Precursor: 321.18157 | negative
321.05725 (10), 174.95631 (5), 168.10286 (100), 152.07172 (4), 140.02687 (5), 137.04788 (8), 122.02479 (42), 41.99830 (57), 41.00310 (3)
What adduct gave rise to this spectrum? [M-H]-
How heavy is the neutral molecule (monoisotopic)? 322.1893
Formula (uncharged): C17H26N2O4
Best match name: 1-(2-cyclohexyl-2-hydroxyethyl)-3-(2,4-dimethoxyphenyl)urea
Please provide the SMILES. COc1ccc(NC(=O)NCC(O)C2CCCCC2)c(OC)c1
Which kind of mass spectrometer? Orbitrap ID-X, MSn scans merged into one pseudo-MS2
CE: stepped or merged NCE 20/30/40/60
